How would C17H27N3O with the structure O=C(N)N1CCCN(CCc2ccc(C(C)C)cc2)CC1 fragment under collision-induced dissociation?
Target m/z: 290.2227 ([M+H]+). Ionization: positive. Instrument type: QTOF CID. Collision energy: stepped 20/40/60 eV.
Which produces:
79.0542 21
91.0547 113
105.0703 182
117.0704 46
119.0861 123
132.0939 23
147.1174 402
247.2174 999
290.2228 63
Ion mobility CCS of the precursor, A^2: 168.1
